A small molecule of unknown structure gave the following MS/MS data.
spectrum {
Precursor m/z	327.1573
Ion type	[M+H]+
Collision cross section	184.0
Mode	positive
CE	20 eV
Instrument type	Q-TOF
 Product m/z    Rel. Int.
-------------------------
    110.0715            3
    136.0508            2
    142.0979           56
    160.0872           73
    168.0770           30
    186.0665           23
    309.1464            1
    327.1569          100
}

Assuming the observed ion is [M+H]+, M is 327.1573 - 1.0073 = 326.1500 Da.
Accurate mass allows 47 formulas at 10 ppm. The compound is C16H18N6O2 (+2.8 ppm, 11 rings plus double bonds).
Product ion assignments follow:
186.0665 C10H8N3O+, loss of C6H11N3O
168.0770 C7H10N3O2+, loss of C9H9N3
160.0872 C9H10N3+, loss of C7H9N3O2
142.0979 C6H12N3O+, loss of C10H7N3O
Thus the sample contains 3-[1-(2-methoxyethyl)-1H-pyrazol-4-yl]-1-(1-phenyl-1H-pyrazol-3-yl)urea (C16H18N6O2), drawn as COCCn1cc(NC(=O)Nc2ccn(-c3ccccc3)n2)cn1.
